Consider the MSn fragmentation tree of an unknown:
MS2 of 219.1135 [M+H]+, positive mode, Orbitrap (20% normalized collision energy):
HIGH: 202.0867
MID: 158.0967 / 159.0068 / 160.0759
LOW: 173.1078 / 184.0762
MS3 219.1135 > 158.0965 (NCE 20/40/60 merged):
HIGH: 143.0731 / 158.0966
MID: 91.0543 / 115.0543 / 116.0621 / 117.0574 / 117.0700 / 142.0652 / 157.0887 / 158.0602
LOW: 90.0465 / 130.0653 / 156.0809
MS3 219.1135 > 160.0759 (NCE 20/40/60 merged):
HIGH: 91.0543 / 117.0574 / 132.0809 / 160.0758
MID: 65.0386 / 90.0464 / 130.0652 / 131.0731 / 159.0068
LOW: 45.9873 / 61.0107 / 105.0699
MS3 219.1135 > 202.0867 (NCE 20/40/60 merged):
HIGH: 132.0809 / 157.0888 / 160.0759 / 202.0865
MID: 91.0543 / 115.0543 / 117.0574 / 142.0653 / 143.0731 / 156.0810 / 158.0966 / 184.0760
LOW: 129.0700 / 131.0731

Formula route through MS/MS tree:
C12H15N2O2+ -(CH3NO2)-> C11H12N+
C12H15N2O2+ -(C2H5NO)-> C10H10NO+
C12H15N2O2+ -(H3N)-> C12H12NO2+
Formula	C12H14N2O2
Smiles	c12ccccc1n(C)cc2CC(N)C(=O)O
Name	1-Methyl-L-tryptophan
